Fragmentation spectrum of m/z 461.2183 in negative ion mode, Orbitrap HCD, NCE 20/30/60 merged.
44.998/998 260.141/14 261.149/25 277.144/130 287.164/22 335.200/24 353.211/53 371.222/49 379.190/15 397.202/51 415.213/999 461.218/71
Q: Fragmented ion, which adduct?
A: [M+HCOO]-
Q: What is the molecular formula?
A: C24H32O6
Q: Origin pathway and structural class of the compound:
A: Terpenoids / Steroids
Q: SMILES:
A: CC12CCC(O)CC1CCC1C2C(=O)C(O)C2(C)C(c3ccc(=O)oc3)CCC12O
Q: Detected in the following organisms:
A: Bufo gargarizans, Bufo bufo
